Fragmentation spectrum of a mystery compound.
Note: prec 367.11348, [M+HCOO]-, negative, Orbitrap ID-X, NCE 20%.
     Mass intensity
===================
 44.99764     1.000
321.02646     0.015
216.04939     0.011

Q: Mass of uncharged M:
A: 322.1154
Q: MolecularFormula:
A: C14H13F3N6
Q: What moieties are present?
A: pyridine; trifluoromethyl
Q: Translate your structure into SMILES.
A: CN(CCc1ccncc1)c1ccc2nnc(C(F)(F)F)n2n1
